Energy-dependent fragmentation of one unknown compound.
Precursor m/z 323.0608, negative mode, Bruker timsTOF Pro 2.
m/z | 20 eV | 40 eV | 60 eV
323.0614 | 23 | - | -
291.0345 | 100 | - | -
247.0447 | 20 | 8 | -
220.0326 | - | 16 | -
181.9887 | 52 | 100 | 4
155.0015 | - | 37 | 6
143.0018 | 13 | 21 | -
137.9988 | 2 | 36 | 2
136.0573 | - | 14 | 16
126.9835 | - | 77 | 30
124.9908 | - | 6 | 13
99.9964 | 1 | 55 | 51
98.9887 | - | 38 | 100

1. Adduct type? [M-H]-
2. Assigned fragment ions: 291.0345 C14H9ClFN2O2-; 247.0447 C13H9ClFN2-; 181.9887 C7H3ClN2O2-; 155.0015 C6H4ClN2O-; 143.0018 C5H4ClN2O-; 136.0573 C8H7FN-; 124.9908 C5H2ClN2-; 99.9964 C4H3ClN-
3. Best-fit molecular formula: C15H14ClFN2O3
4. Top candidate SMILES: COC(=O)C(Cc1ccc(F)cc1)NC(=O)c1cc(Cl)c[nH]1
